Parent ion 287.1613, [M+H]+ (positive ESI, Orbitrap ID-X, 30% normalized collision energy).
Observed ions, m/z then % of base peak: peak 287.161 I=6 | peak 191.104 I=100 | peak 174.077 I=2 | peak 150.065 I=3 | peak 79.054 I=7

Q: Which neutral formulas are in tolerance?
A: C14H18N6O (-0.6 ppm), C16H21F3O (-1.5 ppm), C19H20F2 (+2.5 ppm); 9 CHNOPSFCl formulas within 5 ppm
Q: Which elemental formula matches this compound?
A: C14H18N6O
Q: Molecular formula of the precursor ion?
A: C14H19N6O+
Q: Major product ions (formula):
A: 191.104 C8H11N6+; 79.054 C6H7+
Q: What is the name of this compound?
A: abacavir
Q: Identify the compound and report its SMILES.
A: C1(n2cnc3c(NC4CC4)nc(N)nc32)C=CC(CO)C1
